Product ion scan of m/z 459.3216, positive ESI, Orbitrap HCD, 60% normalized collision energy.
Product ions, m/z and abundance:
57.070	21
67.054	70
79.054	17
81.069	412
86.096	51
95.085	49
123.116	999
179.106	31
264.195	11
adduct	[M+H]+
formula	C27H42N2O4
smiles	CC12CCC(C(=O)NCCCCCNC(=O)C34CCC(C)(C(=O)C3)C4(C)C)(CC1=O)C2(C)C
